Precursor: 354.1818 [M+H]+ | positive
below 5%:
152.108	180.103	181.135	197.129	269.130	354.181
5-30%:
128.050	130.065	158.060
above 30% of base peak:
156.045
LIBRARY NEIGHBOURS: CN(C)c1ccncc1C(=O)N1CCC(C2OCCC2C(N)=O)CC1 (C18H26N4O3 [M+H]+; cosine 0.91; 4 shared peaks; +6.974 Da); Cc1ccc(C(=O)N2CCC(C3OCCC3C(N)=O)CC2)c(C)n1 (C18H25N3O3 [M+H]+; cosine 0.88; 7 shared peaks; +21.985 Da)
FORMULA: C20H23N3O3
FRAGMENTS: 158.060 C10H8NO+, 156.045 C10H6NO+, 130.065 C9H8N+, 128.050 C9H6N+
SMILES: NC(=O)C1CCOC1C1CCN(C(=O)c2ccc3ncccc3c2)CC1
INSTRUMENT: Bruker timsTOF Pro 2
COLLISION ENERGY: 40 eV
CCS: 190.4
